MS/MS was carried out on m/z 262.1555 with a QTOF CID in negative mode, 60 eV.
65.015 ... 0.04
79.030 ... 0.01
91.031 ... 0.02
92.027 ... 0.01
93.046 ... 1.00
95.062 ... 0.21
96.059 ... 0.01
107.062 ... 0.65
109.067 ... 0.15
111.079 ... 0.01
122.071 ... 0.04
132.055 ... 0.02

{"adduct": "[M-H]-", "neutral_mass": "263.1634", "formula": "C14H21N3O2", "fragments": "122.071 C6H8N3-; 109.067 C7H9O-; 107.062 C6H7N2-; 95.062 C5H7N2-; 93.046 C5H5N2-", "rdbe": "6", "name": "2-cyclohexyl-2-hydroxy-N-[(2-methylpyrimidin-4-yl)methyl]acetamide", "smiles": "Cc1nccc(CNC(=O)C(O)C2CCCCC2)n1"}
